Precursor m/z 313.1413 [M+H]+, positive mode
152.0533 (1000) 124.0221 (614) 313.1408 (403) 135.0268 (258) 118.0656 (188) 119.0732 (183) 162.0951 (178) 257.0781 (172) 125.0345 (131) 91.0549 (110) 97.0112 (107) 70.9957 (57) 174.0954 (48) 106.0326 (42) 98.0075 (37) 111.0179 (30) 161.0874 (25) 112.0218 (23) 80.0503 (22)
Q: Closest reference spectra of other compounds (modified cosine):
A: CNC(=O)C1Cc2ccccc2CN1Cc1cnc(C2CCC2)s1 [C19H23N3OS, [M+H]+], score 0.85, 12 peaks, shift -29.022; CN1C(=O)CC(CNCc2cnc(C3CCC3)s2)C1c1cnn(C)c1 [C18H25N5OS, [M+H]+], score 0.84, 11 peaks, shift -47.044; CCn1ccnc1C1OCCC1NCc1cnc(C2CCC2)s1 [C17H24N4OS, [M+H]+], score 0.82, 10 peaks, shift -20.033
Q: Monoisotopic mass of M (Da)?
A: 312.1330
Q: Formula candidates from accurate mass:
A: C11H21FN2O7 (+2.4 ppm), C20H21FS (-2.5 ppm), C15H24N2OS2 (+3.3 ppm), C13H15F3N6 (+9.6 ppm); 43 CHNOPSFCl formulas within 10 ppm
Q: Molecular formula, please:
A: C15H24N2OS2
Q: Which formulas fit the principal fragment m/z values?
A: 257.0781 C11H17N2OS2+; 174.0954 C8H16NOS+; 162.0951 C7H16NOS+; 152.0533 C8H10NS+; 135.0268 C8H7S+; 124.0221 C6H6NS+; 97.0112 C5H5S+; 70.9957 C3H3S+
Q: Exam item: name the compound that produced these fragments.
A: 4-[(2-cyclobutyl-1,3-thiazol-5-yl)methyl]-7,7-dimethyl-1lambda4,4-thiazepan-1-one
Q: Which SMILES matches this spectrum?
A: C1CN(Cc2cnc(C3CCC3)s2)CCC(C)(C)S1=O
Q: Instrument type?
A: Bruker timsTOF Pro 2
Q: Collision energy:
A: 20/40/60 eV combined
Q: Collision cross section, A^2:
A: 176.6
